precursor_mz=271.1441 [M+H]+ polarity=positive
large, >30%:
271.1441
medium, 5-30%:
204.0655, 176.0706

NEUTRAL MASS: 270.1368
FORMULA: C16H18N2O2
GROUPS: amide; methoxy; benzene ring; pyridine; piperidine
SMILES: c1(OC)ccc2nc(C(=O)N3CCCCC3)ccc2c1
INSTRUMENT: Orbitrap ID-X
COLLISION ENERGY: 20% (normalized)
